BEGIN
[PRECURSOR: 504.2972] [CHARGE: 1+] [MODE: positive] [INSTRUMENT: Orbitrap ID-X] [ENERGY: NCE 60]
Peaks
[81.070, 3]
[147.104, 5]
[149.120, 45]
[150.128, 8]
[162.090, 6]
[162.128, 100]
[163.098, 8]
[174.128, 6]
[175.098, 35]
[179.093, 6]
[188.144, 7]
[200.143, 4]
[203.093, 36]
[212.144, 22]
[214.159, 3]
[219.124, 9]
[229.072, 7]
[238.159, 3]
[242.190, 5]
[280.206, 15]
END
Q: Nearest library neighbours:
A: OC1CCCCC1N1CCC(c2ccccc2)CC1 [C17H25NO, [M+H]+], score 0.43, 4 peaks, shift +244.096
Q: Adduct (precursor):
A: [M+H]+
Q: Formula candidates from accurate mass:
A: C29H37N5O3 (+0.6 ppm), C29H45NO2S2 (+1.5 ppm), C28H41NO7 (+3.2 ppm), C22H45F3N3O2PS (-4.6 ppm); 69 CHNOPSFCl formulas within 5 ppm
Q: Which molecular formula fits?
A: C29H37N5O3
Q: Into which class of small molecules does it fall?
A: Triazolopyrimidines
Q: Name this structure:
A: Filibuvir
Q: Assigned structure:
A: CCc1cc(CCC2(C3CCCC3)CC(O)=C(Cc3nc4nc(C)cc(C)n4n3)C(=O)O2)cc(CC)n1
